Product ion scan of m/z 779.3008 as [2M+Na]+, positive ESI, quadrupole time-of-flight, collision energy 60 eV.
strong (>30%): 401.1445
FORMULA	C20H21F3N2O2
PRECURSOR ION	C40H42F6N4NaO4+
